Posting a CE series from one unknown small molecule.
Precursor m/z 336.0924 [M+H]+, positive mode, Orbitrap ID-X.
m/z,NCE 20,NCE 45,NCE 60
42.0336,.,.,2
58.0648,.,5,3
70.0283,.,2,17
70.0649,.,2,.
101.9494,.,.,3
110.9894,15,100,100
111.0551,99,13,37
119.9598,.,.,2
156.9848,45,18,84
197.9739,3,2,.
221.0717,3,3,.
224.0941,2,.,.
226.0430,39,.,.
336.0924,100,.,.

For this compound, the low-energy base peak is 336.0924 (C16H19ClN3OS+) and the high-energy base peak is 110.9894 (C5H3OS+).
Major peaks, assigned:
110.9894 C5H3OS+
Q: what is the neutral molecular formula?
C16H18ClN3OS
Propose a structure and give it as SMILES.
CN1CCN(c2c(Cl)cccc2NC(=O)c2cccs2)CC1
Title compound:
N-[3-chloro-2-(4-methyl-1-piperazinyl)phenyl]-2-thiophenecarboxamide
